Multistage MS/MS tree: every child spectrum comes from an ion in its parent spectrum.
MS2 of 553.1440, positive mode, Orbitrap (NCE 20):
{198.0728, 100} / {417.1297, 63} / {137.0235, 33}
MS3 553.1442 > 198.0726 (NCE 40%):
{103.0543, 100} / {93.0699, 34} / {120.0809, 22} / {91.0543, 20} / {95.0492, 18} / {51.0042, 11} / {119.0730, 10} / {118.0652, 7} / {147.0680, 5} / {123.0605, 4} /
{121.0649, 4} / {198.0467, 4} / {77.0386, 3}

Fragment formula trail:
C28H24ClF2N4O4+ -(C18H14ClN3O3)-> C10H10F2NO+
- What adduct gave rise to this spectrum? [M+H]+
- Formula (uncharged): C28H23ClF2N4O4
- Chemical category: Benzene and substituted derivatives / Anilides
- Annotation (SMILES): Cc1cnc(Cl)nc1-c1ccc(N(Cc2ccc(CNC(=O)C(F)F)cc2)C(=O)c2ccc(O)cc2O)cc1
